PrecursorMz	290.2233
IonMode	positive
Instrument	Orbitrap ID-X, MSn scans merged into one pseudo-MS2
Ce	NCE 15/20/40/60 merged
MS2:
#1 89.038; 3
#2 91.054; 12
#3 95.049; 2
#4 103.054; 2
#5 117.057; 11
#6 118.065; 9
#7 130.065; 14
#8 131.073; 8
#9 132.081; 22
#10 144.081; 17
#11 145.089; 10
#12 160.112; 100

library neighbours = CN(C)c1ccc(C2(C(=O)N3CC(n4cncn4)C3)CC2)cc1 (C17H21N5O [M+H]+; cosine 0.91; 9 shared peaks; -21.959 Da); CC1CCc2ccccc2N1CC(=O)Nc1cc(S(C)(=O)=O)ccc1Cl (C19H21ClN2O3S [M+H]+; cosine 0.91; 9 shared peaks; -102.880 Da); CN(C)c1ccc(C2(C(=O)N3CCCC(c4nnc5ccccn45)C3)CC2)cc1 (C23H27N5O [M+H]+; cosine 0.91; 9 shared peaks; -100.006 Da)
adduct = [M+H]+
candidate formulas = C14H28FN3O2 (-1.8 ppm), C17H27N3O (+2.1 ppm), C16H32ClNO (-4.2 ppm); 4 CHNOPSFCl formulas within 5 ppm
formula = C17H27N3O
fragments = 160.112 C11H14N+, 145.089 C10H11N+, 144.081 C10H10N+, 132.081 C9H10N+, 130.065 C9H8N+, 118.065 C8H8N+, 117.057 C8H7N+, 91.054 C7H7+
diagnostic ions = 91.054 = benzyl/tropylium
smiles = CC(C)NC(=O)CCNC1CCCN(C)c2ccccc21
